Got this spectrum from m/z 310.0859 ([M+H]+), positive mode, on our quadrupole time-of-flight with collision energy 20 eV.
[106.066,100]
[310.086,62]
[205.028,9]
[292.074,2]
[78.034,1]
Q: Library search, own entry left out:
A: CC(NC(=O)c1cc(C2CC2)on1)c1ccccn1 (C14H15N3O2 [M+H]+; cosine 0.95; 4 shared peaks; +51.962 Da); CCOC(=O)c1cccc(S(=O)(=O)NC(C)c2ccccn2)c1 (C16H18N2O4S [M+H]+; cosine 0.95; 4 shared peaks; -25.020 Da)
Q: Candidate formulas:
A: C13H15N3O4S (+1.0 ppm), C8H18F3N3O2S2 (-2.0 ppm), C12H17ClFNO5 (+2.2 ppm), C14H8FN7O (+3.8 ppm); 57 CHNOPSFCl formulas within 10 ppm
Q: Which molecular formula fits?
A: C13H15N3O4S
Q: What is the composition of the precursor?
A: C13H16N3O4S+
Q: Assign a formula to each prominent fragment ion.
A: 205.028 C6H9N2O4S+; 106.066 C7H8N+
Q: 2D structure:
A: c1(S(=O)(=O)NC)ccc(C(=O)NC(C)c2ccccn2)o1
